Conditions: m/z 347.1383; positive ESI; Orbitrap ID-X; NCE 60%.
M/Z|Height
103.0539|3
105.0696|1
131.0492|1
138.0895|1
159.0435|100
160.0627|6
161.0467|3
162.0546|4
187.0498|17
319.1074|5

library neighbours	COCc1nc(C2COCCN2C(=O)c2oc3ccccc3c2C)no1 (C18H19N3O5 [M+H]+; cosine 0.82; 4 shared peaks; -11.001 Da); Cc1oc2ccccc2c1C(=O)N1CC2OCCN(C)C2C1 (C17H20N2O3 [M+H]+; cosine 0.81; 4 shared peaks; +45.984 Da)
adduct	[M+H]+
neutral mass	346.1317
formula	C21H18N2O3
fragments	319.1074 C19H15N2O3+, 187.0498 C10H7N2O2+, 162.0546 C9H8NO2+, 160.0627 C9H8N2O+, 159.0435 C10H7O2+
rdbe	14
smiles	CCOc1ccc(NC(=O)c2oc3ccccc3c2C)c2cccnc12
